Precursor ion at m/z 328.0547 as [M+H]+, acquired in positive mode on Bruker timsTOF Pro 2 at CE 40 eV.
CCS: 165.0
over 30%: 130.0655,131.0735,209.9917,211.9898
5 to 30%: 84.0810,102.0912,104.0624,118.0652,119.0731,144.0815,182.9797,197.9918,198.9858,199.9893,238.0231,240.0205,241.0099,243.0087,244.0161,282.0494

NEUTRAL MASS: 327.0470
PRECURSOR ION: C14H19BrNO3+
FRAGMENTS: 241.0099 C10H12BrNO+; 238.0231 C11H13BrN+; 209.9917 C9H9BrN+; 197.9918 C8H9BrN+; 131.0735 C9H9N+; 130.0655 C9H8N+; 118.0652 C8H8N+; 104.0624 C8H8+
FORMULA: C14H18BrNO3
GROUPS: carboxylic acid; tertiary amine; benzene ring; morpholine; aryl bromide
SMILES: CCC(C(=O)O)N1CCOC(c2ccccc2Br)C1
NAME: 2-[2-(2-bromophenyl)morpholin-4-yl]butanoic acid
